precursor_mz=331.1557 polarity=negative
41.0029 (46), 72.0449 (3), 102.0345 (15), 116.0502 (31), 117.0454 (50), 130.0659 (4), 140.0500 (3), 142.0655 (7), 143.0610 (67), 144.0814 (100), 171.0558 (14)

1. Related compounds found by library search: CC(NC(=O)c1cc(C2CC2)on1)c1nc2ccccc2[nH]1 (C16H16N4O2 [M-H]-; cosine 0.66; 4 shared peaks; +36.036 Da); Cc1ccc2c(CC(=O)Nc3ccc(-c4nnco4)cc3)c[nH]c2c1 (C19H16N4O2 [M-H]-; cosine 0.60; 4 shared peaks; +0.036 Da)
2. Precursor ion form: [M-H]-
3. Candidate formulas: C12H24N6O3S (-0.3 ppm), C20H20N4O (-2.2 ppm), C17H29FOS2 (-4.2 ppm); 21 CHNOPSFCl formulas within 5 ppm
4. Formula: C20H20N4O
5. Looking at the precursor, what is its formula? C20H19N4O-
6. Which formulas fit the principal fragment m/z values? 144.0814 C10H10N-; 143.0610 C9H7N2-; 117.0454 C7H5N2-
7. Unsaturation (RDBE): 13
8. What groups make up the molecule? amide; nitrile; benzene ring; pyrazole
9. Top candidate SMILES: CC(c1cccc(C#N)c1)N(C)C(=O)CCc1[nH]nc2ccccc12
10. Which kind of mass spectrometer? Orbitrap ID-X
11. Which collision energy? 60% (normalized)
